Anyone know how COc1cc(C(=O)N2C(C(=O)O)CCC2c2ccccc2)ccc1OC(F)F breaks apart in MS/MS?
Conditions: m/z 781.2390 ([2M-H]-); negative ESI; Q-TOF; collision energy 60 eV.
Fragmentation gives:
strong (>30%): 173.042 [C8H7F2O2-] 242.064 [C11H10F2NO3-] 330.095 [C18H14F2NO3-]
